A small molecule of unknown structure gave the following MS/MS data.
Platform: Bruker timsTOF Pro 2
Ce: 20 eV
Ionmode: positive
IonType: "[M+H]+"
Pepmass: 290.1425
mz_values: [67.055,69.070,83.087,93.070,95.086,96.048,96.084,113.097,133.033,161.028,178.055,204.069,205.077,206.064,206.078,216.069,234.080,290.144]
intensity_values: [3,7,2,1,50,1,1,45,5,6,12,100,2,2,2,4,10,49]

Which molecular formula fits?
C13H23NO4S
Inferred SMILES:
O1CCC(NC(=O)C2(S(C)(=O)=O)CCC2)CC1(C)C
Name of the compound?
N-(2,2-dimethyloxan-4-yl)-1-methanesulfonylcyclobutane-1-carboxamide
